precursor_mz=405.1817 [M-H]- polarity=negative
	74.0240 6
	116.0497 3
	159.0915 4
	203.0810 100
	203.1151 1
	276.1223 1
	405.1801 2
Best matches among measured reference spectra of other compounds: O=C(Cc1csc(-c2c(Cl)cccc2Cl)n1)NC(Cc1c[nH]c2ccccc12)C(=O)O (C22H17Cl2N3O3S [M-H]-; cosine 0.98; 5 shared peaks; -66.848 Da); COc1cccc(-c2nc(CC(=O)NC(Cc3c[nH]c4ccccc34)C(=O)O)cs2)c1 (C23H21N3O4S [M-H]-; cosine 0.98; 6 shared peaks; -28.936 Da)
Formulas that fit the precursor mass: C16H27F5N2O4 (-0.3 ppm), C24H26N2O4 (-0.7 ppm), C19H29F3N2O2S (-3.0 ppm), C13H29ClF2N6O4 (-4.2 ppm); 54 CHNOPSFCl formulas within 5 ppm
Composition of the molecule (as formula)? C24H26N2O4
Any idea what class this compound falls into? Organic acids and derivatives > Carboxylic acids and derivatives
Detected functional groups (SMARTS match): carboxylic acid; amide; benzene ring; indole
Tentative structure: C(=O)(O)C(Cc1c[nH]c2ccccc12)NC(=O)Cc1ccc2c(c1)CCC(C)(C)O2
Which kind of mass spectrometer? Orbitrap ID-X
CE: NCE 30%
